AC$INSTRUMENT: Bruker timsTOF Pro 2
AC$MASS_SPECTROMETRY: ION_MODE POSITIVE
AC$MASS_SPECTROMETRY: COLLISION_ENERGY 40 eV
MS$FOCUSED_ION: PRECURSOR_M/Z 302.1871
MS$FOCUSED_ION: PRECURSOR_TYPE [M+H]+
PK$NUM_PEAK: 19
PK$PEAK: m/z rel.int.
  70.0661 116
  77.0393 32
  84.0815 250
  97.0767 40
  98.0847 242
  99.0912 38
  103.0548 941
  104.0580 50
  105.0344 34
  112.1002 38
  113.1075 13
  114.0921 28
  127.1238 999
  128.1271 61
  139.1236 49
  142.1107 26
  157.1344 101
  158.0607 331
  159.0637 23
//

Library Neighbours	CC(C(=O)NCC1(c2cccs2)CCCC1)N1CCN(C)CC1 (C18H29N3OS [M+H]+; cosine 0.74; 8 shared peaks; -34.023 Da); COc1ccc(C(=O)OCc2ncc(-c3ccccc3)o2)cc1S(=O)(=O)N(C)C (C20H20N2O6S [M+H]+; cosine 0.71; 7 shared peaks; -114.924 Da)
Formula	C17H23N3O2
Precursor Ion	C17H24N3O2+
Smiles	OCCCN1CCN(Cc2nc(-c3ccccc3)co2)CC1
